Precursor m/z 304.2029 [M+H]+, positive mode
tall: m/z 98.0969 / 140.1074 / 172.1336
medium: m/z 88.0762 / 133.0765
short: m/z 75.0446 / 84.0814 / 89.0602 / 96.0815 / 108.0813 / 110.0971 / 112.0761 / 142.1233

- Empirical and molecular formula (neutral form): C17H25N3O2
- Telltale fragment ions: 84.0814 = tetrahydropyridinium (piperidine type)
- Propose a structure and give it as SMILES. COC(CN1CCCCC1c1nc2ccccc2n1C)OC
- Annotated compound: 2-[1-(2,2-dimethoxyethyl)piperidin-2-yl]-1-methyl-1H-1,3-benzodiazole
- Instrument: Bruker timsTOF Pro 2
- Which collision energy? 40 eV
